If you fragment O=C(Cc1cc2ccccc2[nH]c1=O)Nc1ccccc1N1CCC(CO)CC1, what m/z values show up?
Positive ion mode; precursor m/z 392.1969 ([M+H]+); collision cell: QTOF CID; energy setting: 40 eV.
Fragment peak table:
207.1496 (24, C12H19N2O+), 205.1340 (3, C12H17N2O+), 186.0552 (19, C11H8NO2+), 158.0604 (100, C10H8NO+), 130.0656 (5, C9H8N+)
Collision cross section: 193.1
